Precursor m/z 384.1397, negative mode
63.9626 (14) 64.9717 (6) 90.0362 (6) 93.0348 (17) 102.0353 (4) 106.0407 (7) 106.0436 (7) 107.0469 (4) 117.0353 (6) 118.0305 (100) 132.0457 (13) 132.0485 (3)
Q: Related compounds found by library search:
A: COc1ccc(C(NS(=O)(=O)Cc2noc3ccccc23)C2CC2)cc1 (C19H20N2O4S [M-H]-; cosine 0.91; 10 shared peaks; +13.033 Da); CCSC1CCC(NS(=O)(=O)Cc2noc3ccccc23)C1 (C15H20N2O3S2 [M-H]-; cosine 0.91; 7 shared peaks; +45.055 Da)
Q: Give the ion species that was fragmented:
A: [M-H]-
Q: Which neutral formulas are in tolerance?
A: C15H26F2NO6P (+1.0 ppm), C18H17F2N7O (+1.8 ppm), C20H23N3O3S (+2.5 ppm), C11H23N5O10 (+6.5 ppm); 105 CHNOPSFCl formulas within 10 ppm
Q: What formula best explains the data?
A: C20H23N3O3S
Q: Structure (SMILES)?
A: CC(NS(=O)(=O)Cc1noc2ccccc12)c1cccc(N2CCCC2)c1
Q: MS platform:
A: Bruker timsTOF Pro 2
Q: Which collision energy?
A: 60 eV
Q: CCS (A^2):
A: 190.2
